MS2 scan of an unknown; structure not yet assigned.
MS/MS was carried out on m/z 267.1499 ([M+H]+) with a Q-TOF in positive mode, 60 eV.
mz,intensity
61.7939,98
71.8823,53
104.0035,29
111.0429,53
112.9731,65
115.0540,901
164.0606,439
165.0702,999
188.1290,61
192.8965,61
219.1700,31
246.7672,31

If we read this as [M+H]+, the neutral should be 267.1499 - 1.0073 = 266.1426 Da.
Against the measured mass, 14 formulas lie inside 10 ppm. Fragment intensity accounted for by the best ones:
C17H18N2O +2.7 ppm, 85%
C7H16F2N8O +4.2 ppm, 88%
C10H15FN8 +8.5 ppm, 86%
C7H16F2N8O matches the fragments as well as C17H18N2O; still, the formula is C17H18N2O (+2.7 ppm, RDBE 10).
Fragment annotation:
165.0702 C13H9+, loss of C4H10N2O
164.0606 C13H8+, loss of C4H11N2O
Likely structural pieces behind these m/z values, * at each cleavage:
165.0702 *C1c2ccccc2-c2ccccc21
164.0606 *C1c2ccccc2-c2ccccc21
In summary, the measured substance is c12ccccc1-c1ccccc1C2N(C)C(=O)C(C)N, of composition C17H18N2O.
